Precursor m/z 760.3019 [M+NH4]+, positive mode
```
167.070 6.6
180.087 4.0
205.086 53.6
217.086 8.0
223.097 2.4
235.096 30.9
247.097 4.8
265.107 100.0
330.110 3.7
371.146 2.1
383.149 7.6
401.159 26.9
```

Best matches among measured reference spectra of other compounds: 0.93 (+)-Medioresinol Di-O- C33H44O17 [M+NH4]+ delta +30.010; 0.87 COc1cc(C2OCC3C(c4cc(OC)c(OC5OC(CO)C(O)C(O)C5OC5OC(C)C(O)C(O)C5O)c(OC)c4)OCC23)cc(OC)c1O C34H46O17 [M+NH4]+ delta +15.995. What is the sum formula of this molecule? C34H46O18. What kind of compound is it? Lignans, neolignans and related compounds > Lignan glycosides. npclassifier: Shikimates and Phenylpropanoids; Lignans. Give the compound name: Liriodendrin. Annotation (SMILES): COc1cc(C2OCC3C(c4cc(OC)c(OC5OC(CO)C(O)C(O)C5O)c(OC)c4)OCC23)cc(OC)c1OC1OC(CO)C(O)C(O)C1O. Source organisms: Eleutherococcus senticosus, Viscum album, Kalopanax septemlobus, Sargentodoxa cuneata and others. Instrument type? Orbitrap ID-X. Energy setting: NCE 20.
